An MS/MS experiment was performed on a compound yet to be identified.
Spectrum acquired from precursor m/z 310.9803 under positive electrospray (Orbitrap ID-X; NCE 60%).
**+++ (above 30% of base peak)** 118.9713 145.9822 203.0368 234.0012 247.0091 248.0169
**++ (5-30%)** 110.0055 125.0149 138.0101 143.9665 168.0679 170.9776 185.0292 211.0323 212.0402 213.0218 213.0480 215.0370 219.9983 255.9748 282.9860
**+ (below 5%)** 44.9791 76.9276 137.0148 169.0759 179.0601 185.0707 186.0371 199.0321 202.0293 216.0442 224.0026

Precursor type [M+H]+; M(neutral) = 310.9803 - 1.0073 = 309.9730 Da.
34 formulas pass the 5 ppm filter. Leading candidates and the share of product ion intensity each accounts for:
C12H8ClN2O2PS -0.8 ppm, 99%
C13H8Cl2N2OS -1.3 ppm, 99%
C7H5F2N4O4PS -2.2 ppm, 83%
C8H5ClF2N4O3S -2.8 ppm, 83%
Result: C13H8Cl2N2OS (-1.3 ppm, RDBE 10). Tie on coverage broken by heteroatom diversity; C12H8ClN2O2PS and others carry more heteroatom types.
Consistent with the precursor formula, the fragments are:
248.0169 C12H9ClN2S+, loss of CClO
247.0091 C12H8ClN2S+, loss of CHClO
234.0012 C11H7ClN2S+, loss of C2H2ClO
145.9822 C5H5ClNS+, loss of C8H4ClNO
118.9713 C4H4ClS+, loss of C9H5ClN2O
Interpreted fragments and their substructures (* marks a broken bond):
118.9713 *c1cc(Cl)sc1*
Taken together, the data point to O=C1CN=C(c2ccccc2Cl)c2cc(Cl)sc2N1 (C13H8Cl2N2OS).
